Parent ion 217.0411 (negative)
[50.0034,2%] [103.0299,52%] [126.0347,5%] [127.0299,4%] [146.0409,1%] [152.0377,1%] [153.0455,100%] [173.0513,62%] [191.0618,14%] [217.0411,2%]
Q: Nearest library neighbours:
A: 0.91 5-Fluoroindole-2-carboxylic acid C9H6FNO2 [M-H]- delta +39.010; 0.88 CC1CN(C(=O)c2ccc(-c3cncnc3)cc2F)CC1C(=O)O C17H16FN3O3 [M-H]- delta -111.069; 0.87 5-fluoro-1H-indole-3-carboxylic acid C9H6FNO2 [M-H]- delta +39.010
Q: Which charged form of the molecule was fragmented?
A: [M-H]-
Q: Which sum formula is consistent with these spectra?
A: C11H7FN2O2
Q: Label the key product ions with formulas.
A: 173.0513 C10H6FN2-, 153.0455 C10H5N2-
Q: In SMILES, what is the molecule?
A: OC(=O)c1ccc(-c2cncnc2)cc1F
Q: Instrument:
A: Orbitrap ID-X, MSn scans merged into one pseudo-MS2
Q: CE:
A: stepped or merged NCE 15/20/40/60
